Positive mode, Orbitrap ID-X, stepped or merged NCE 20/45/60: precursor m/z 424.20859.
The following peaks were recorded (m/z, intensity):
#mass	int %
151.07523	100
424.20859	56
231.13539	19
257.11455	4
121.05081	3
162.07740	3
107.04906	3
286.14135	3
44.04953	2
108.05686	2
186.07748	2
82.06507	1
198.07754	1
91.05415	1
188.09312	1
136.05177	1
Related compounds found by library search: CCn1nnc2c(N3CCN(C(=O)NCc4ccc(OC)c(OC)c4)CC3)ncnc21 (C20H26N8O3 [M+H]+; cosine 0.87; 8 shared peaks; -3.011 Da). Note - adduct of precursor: [M+H]+. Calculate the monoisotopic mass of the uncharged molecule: 423.2019. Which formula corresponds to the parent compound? C21H25N7O3. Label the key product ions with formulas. 257.11455 C12H13N6O+, 231.13539 C11H15N6+, 151.07523 C9H11O2+, 121.05081 C5H5N4+. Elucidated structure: c1nnc2ccc(N3CC4CN(C(=O)NCc5ccc(OC)c(OC)c5)CC4C3)nn12.
